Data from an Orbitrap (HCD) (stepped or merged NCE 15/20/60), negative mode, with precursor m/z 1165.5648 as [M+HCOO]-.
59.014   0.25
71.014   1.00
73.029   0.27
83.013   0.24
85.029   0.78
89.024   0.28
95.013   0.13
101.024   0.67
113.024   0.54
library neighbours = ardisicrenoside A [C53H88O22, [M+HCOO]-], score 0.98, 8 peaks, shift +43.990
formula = C54H88O24
fragments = 113.024 C5H5O3-; 101.024 C4H5O3-; 89.024 C3H5O3-; 85.029 C4H5O2-; 71.014 C3H3O2-
class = Triterpenoids
groups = ester, alcohol, glycoside
smiles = CC(=O)OC1CC(C)(C)CC2C13C(O)CC1(C)C4(C)CCC5C(C)(C)C(OC6OCC(OC7OC(CO)C(O)C(O)C7OC7OCC(O)C(O)C7O)C(O)C6OC6OC(CO)C(O)C(O)C6O)CCC5(C)C4CCC21OC3O
reported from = Anagallis arvensis
